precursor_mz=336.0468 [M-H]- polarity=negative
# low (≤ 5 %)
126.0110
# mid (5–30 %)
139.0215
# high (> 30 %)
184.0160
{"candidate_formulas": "C16H16ClNO3S (+0.4 ppm), C9H7F4N7O3 (-1.7 ppm), C17H9ClFN5 (+3.0 ppm); 47 CHNOPSFCl formulas within 5 ppm", "formula": "C16H16ClNO3S", "smiles": "CC(=O)c1ccc(CCNC(=O)COc2ccc(Cl)cc2)s1", "instrument": "Orbitrap ID-X", "collision_energy": "NCE 15"}
